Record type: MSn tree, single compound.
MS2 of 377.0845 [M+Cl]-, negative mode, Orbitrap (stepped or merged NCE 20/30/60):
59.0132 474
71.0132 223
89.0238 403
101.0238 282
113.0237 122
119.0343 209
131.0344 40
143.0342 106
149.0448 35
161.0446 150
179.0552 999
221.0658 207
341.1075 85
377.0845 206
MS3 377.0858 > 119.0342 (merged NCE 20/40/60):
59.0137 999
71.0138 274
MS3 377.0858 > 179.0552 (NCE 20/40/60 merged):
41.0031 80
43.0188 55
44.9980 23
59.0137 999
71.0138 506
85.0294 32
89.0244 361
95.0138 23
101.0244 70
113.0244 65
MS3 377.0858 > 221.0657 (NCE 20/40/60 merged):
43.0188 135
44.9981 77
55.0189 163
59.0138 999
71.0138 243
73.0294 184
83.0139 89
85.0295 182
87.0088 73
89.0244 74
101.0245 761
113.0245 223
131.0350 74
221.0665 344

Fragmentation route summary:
C12H22ClO11- -(C8H15ClO7)-> C4H7O4-
C12H22ClO11- -(C6H11ClO5)-> C6H11O6-
C12H22ClO11- -(C4H9ClO4)-> C8H13O7-
Question: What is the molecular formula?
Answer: C12H22O11
Question: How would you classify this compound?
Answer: Organooxygen compounds
Question: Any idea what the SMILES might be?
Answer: OCC1OC(OCC2OC(O)(CO)C(O)C2O)C(O)C(O)C1O
Question: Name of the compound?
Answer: 6-O-alpha-D-glucopyranosyl-beta-D-fructofuranose
